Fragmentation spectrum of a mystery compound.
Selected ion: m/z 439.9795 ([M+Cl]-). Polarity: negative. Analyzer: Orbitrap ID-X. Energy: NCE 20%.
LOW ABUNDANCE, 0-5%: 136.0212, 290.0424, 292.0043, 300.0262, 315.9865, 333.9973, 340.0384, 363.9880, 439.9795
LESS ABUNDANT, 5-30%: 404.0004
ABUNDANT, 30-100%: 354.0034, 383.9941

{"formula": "C16H8F5NO4S", "name": "HIF-2alpha-IN-1", "smiles": "N#Cc1cc(F)cc(Oc2ccc3c(c2C(F)F)C(O)C(F)(F)S3(=O)=O)c1"}
